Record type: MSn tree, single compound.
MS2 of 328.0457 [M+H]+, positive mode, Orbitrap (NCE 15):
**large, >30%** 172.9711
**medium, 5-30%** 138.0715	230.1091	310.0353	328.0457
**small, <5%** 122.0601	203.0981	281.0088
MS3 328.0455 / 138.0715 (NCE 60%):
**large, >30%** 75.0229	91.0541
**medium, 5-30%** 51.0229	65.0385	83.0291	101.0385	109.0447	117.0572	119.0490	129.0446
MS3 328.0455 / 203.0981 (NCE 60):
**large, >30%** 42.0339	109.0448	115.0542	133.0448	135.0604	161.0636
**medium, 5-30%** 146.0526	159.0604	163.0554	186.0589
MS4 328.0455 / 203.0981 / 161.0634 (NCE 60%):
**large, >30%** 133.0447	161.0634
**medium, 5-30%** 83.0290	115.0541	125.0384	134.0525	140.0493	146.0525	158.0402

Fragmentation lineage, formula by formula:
C13H16BrFN3O+, minus C5H7BrN2O gives C8H9FN+
FORMULA: C13H15BrFN3O
SMILES: Cn1ncc(Br)c1CNCC(O)c1ccccc1F
